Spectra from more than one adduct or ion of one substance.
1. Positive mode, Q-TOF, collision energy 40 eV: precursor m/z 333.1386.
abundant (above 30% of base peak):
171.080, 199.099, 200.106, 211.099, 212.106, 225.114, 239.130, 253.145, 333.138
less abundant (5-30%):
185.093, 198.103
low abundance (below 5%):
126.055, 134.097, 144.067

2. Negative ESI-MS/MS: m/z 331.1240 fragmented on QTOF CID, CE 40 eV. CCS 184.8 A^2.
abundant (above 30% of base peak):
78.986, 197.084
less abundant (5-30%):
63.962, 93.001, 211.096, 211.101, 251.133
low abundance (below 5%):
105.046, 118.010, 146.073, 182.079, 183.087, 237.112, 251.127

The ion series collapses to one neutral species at 332.1313 from 333.1386 as [M+H]+; 332.1313 from 331.1240 as [M-H]-.
Question: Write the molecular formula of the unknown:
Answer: C16H20N4O2S
Question: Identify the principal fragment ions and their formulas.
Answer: from the [M+H]+ precursor, 253.145 C15H17N4+, 239.130 C14H15N4+, 225.114 C13H13N4+, 211.099 C12H11N4+, 199.099 C11H11N4+
Question: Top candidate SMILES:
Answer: CS(=O)(=O)CC1CCN(c2cc(Nc3ccccc3)ncn2)C1
Question: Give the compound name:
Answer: 6-[3-(methanesulfonylmethyl)pyrrolidin-1-yl]-N-phenylpyrimidin-4-amine
